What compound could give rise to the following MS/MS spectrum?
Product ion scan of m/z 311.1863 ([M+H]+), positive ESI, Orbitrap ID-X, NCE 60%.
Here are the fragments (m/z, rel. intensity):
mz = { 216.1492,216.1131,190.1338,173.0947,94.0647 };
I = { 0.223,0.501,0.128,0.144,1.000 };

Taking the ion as [M+H]+, the neutral mass is 311.1863 - 1.0073 = 310.1790 Da.
A 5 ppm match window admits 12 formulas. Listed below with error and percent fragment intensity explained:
C8H20F2N10O +0.2 ppm, 100%
C18H22N4O -1.1 ppm, 100%
C13H22F4N4 +3.1 ppm, 82%
C11H19FN10 +3.9 ppm, 75%
C15H23FN4O2 -4.8 ppm, 75%
Fragment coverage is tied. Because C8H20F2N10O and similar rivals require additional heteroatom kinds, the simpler C18H22N4O is chosen (-1.1 ppm; RDBE 10).
The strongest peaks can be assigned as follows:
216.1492 C13H18N3+, loss of C5H5NO
216.1131 C12H14N3O+, loss of C6H9N
190.1338 C11H16N3+, loss of C7H7NO
173.0947 C10H11N3+, loss of C8H12NO
94.0647 C6H8N+, loss of C12H15N3O
These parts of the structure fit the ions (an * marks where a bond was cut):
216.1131 *C(=O)Nc1ccc2nc(CC(C)C)[nH]c2c1
190.1338 *Nc1ccc2nc(CC(C)C)[nH]c2c1
94.0647 *C(C)n1cccc1
Match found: C18H22N4O / CC(C)Cc1nc2ccc(NC(=O)C(C)n3cccc3)cc2[nH]1
Mirror-image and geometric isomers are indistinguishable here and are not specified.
